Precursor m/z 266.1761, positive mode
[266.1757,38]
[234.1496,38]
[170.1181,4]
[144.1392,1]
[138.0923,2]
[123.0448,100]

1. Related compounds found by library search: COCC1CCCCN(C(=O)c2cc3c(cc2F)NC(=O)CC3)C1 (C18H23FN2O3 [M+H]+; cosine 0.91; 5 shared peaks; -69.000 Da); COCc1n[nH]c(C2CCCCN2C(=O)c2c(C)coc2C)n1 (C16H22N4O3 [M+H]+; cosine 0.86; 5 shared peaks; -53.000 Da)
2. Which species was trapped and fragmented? [M+H]+
3. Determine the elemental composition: C15H23NO3
4. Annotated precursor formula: C15H24NO3+
5. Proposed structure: CCc1occc1C(=O)N1CCCCC(COC)C1
6. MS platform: Bruker timsTOF Pro 2
7. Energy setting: 20 eV
